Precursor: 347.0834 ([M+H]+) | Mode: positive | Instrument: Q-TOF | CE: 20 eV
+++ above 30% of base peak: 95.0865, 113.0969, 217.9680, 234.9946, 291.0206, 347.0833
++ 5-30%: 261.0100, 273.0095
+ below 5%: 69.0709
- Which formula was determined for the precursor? C14H20ClN2O4S+
- Which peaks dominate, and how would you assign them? 291.0206 C10H12ClN2O4S+, 234.9946 C7H8ClN2O3S+, 217.9680 C7H5ClNO3S+, 113.0969 C7H13O+, 95.0865 C7H11+
- What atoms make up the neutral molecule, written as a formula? C14H19ClN2O4S
- RDBE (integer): 6
- What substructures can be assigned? amide, sulfonamide, benzene ring, aryl chloride
- Name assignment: 3-chloro-N-(2,2-dimethyloxan-4-yl)-4-sulfamoylbenzamide
- In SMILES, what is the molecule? CC1(C)CC(NC(=O)c2ccc(S(N)(=O)=O)c(Cl)c2)CCO1
